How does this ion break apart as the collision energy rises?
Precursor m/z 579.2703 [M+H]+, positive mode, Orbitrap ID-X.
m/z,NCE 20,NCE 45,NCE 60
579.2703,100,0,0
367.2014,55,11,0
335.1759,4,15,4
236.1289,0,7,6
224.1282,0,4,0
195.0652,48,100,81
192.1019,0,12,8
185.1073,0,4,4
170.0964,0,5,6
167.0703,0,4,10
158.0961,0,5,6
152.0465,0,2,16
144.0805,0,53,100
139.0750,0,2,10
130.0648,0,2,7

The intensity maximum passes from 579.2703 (C32H39N2O8+) at low energy to 144.0805 (C10H10N+) at high energy.
What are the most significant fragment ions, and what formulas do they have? 367.2014 C22H27N2O3+, 335.1759 C21H23N2O2+, 195.0652 C10H11O4+, 192.1019 C11H14NO2+, 167.0703 C9H11O3+, 152.0465 C8H8O3+, 144.0805 C10H10N+, 139.0750 C8H11O2+. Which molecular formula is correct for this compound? C32H38N2O8. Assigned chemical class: Alkaloids and derivatives / Yohimbine alkaloids. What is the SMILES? COC(=O)C1C2CC3c4[nH]c5ccccc5c4CCN3CC2CC(OC(=O)c2cc(OC)c(OC)c(OC)c2)C1OC. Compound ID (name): Deserpidine. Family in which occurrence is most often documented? Apocynaceae.
